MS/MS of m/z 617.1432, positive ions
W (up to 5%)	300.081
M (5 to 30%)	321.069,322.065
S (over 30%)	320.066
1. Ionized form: [2M+Na]+
2. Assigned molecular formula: C14H16ClNO4
3. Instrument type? Bruker timsTOF Pro 2
4. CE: stepped 20/40/60 eV
5. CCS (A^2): 227.8
